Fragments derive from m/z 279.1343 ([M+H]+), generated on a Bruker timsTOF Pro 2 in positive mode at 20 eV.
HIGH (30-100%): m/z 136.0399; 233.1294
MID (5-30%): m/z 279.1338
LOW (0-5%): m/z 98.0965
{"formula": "C14H18N2O4", "smiles": "COc1ncccc1C(=O)NC1(C(=O)O)CCCCC1"}
